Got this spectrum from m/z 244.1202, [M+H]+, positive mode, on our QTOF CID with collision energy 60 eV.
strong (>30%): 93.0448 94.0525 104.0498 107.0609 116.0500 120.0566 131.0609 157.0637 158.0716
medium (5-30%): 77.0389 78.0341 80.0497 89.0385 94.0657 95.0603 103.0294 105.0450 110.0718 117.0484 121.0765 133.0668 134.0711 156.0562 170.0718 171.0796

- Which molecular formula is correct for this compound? C12H13N5O
- In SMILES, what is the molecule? Cc1nc(O)c2c(n1)CN(c1ncncc1C)C2
